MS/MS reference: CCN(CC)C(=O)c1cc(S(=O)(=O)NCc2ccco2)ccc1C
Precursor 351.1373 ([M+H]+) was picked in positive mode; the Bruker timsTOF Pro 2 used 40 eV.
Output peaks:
strong (>30%): 81.0335 [C5H5O+] 190.1231 [C12H16NO+] 206.1185
medium (5-30%): 69.0336 [C4H5O+] 91.0546 [C7H7+] 96.0446 [C5H6NO+] 105.0699 117.0338 [C8H5O+] 119.0497 [C8H7O+] 119.0859 135.0449 144.0819 [C10H10N+] 162.0921 [C10H12NO+] 171.0258 175.0999 [C11H13NO+] 191.1306 [C12H17NO+]
Ion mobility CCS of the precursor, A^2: 176.0
